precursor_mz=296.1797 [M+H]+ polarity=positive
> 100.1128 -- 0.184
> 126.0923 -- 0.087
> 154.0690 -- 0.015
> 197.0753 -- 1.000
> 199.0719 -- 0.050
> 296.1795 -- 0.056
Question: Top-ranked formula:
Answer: C15H25N3OS
Question: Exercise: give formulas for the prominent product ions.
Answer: 197.0753 C9H13N2OS+; 126.0923 C7H12NO+; 100.1128 C6H14N+
Question: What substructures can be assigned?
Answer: urea, piperidine, thiazole
Question: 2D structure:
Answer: CC1CCCCN1C(=O)NCCc1csc(C(C)C)n1
Question: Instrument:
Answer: Bruker timsTOF Pro 2
Question: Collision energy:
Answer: 20 eV
Question: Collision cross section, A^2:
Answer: 171.9
